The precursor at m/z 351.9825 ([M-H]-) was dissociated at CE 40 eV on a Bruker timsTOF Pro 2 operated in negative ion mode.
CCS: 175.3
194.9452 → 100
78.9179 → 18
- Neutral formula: C14H12BrNO5
- Anything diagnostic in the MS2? 78.9179 = bromide
- Record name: 4-(5-bromo-1-benzofuran-2-carbonyl)morpholine-3-carboxylic acid
- Deduced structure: O=C(O)C1COCCN1C(=O)c1cc2cc(Br)ccc2o1
